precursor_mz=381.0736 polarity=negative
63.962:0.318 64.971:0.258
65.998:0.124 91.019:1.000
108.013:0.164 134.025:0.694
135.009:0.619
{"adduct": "[M-H]-", "formula": "C14H17F3N2O5S", "fragments": "134.025 C7H4NO2-, 91.019 C6H3O-, 63.962 O2S-", "smiles": "CN(C)S(=O)(=O)C1CN(C(=O)c2c(O)cccc2O)CC1C(F)(F)F", "instrument": "Bruker timsTOF Pro 2", "collision_energy": "60 eV", "ccs": "173.3"}
